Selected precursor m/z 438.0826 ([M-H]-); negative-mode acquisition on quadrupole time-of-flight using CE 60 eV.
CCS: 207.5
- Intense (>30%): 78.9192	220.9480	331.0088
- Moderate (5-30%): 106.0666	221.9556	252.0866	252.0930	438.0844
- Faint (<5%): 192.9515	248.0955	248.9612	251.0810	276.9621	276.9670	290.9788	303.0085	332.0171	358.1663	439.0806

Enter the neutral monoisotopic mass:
439.0895
m/z 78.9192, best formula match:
Br-
What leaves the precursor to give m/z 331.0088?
C7H9N
Motif-indicating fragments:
78.9192 = bromide
What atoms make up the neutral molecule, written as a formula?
C22H22BrN3O2
Please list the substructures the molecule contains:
amide, aniline nitrogen, benzene ring, pyridine, piperidine, aryl bromide
Tentative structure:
Cc1cccc(NC2CCN(C(=O)c3cc(=O)c4cc(Br)ccc4[nH]3)CC2)c1
Putative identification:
6-bromo-2-{4-[(3-methylphenyl)amino]piperidine-1-carbonyl}-1,4-dihydroquinolin-4-one
